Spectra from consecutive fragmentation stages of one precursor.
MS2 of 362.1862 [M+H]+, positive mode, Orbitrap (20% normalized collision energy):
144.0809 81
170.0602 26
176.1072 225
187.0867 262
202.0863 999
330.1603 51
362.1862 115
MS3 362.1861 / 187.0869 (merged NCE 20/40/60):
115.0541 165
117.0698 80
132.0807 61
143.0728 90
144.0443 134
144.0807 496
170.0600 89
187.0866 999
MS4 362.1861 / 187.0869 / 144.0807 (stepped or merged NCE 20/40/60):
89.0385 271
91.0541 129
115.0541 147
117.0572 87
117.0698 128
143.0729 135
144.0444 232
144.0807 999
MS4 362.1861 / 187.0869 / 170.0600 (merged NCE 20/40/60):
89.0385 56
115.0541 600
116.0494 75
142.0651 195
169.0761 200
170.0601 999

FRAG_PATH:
C22H24N3O2+, minus C11H13NO gives C11H11N2O+, minus CHNO gives C10H10N+
C22H24N3O2+, minus C11H13NO gives C11H11N2O+, minus H3N gives C11H8NO+
- Proposed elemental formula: C22H23N3O2
- Which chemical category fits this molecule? Organoheterocyclic compounds > Indoles and derivatives > Indolecarboxylic acids and derivatives
- Candidate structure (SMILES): COCCn1c(C(=O)NCCc2c[nH]c3ccccc23)cc2ccccc21
